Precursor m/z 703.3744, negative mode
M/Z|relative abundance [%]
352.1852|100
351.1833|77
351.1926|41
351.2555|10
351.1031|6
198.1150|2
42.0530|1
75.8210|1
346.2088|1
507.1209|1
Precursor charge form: [2M-H]-
Suggest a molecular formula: C20H24N4O2
Molecular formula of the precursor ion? C40H47N8O4-
Exercise: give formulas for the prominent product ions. 351.1833 C20H23N4O2-
Which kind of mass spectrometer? Bruker timsTOF Pro 2
Which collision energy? 20 eV
CCS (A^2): 275.9
